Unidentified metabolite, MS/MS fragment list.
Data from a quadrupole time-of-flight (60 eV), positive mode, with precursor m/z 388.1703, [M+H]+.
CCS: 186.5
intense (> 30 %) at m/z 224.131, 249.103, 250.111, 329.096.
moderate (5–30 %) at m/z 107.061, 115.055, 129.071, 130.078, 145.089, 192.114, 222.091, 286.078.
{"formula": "C20H25N3O3S", "smiles": "CCCNC(=O)c1ccc(N2CCc3ccc(S(C)(=O)=O)cc3CC2)nc1"}
